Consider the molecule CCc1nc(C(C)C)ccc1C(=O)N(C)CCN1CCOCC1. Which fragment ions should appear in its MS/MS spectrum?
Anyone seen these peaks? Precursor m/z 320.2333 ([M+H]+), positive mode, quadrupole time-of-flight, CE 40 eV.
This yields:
114.092 2 C6H12NO+
132.081 3 C9H10N+
133.089 9 C9H11N+
148.112 20 C10H14N+
161.084 2 C10H11NO+
176.107 51 C11H14NO+
178.123 6 C11H16NO+
189.103 3 C11H13N2O+
218.142 4 C13H18N2O+
233.165 100 C14H21N2O+
Ion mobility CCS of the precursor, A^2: 182.7
